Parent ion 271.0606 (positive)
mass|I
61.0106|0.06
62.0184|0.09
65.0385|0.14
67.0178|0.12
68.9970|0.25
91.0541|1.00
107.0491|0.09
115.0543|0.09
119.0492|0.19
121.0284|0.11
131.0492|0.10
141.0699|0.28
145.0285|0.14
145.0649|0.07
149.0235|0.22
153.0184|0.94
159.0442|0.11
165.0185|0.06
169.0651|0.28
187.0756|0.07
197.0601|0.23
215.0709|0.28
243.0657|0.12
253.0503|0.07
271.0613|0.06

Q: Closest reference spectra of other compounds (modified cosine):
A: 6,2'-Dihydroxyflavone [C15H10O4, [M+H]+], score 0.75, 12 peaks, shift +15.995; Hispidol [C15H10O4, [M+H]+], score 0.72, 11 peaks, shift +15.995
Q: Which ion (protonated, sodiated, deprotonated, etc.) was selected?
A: [M+H]+
Q: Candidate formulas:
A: C6H12F2N6S2 (+0.1 ppm), C15H10O5 (+1.9 ppm), C8H8ClFN8 (-4.2 ppm); 17 CHNOPSFCl formulas within 5 ppm
Q: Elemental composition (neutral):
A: C15H10O5
Q: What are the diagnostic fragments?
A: 153.0184 = flavonoid A-ring RDA ion (1,3A+)
Q: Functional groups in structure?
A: phenol; benzene ring
Q: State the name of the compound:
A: genistein
Q: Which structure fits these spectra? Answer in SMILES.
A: O=c1c(-c2ccc(O)cc2)coc2cc(O)cc(O)c12
Q: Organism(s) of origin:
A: Glycine max, Trifolium pratense, Lupinus albus and others
Q: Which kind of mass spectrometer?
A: Orbitrap ID-X
Q: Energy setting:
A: NCE 60%
